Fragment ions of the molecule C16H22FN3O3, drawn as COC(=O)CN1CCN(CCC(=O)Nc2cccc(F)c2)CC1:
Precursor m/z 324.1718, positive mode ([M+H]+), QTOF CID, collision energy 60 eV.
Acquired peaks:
m/z 70.066[4] 82.066[4] 83.061[21] 97.077[27] 98.084[100] 111.092[10] 112.099[6] 156.090[3].
Collision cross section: 182.9
